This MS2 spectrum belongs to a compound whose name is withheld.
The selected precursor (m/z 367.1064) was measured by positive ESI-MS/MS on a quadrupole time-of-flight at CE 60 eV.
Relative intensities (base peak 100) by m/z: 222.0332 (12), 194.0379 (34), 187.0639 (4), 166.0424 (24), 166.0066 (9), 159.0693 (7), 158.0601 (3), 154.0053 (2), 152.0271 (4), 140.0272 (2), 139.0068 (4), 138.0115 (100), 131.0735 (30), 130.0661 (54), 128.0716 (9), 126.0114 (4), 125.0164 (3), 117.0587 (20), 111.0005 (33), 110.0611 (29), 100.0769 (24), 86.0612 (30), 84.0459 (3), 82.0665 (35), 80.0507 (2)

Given [M+H]+, one obtains M = 367.1064 - 1.0073 = 366.0991 Da.
Mass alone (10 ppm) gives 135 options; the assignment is C17H19ClN2O5, error +2.4 ppm, RDBE 9.
Explaining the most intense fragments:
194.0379 C10H9ClNO+, loss of C7H11NO4
138.0115 C7H5ClN+, loss of C10H15NO5
131.0735 C9H9N+, loss of C8H11ClNO5
130.0661 C9H8N+, loss of C8H12ClNO5
111.0005 C6H4Cl+, loss of C11H16N2O5
86.0612 C4H8NO+, loss of C13H12ClNO4
82.0665 C5H8N+, loss of C12H12ClNO5
Putative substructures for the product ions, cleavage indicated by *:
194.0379 *C1CCN(c2ccc(Cl)cc2)C1=O
138.0115 *CN(*)c1ccc(Cl)cc1
111.0005 *c1ccc(Cl)cc1
86.0612 *C1CN(*)CCO1
Compound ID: 2-{4-[1-(4-chlorophenyl)-2-oxopyrrolidine-3-carbonyl]morpholin-2-yl}acetic acid; molecular formula C17H19ClN2O5; SMILES O=C(O)CC1CN(C(=O)C2CCN(c3ccc(Cl)cc3)C2=O)CCO1
